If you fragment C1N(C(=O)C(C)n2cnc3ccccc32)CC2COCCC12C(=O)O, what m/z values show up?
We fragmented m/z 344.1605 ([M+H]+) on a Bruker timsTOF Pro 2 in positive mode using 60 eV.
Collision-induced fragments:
x = np.array([126.0921,119.0609,82.0655,95.0496,198.1131,110.0968,123.0444,97.0658,152.1075,141.0559,79.0549,145.0762])
int = np.array([100,87,86,75,48,42,41,40,39,36,35,32])
assignment = ["C7H12NO+","C7H7N2+","C5H8N+","C6H7O+","C10H16NO3+","C7H12N+","C7H7O2+","C6H9O+","C9H14NO+","C7H9O3+","C6H7+","C9H9N2+"]
Collision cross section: 183.9
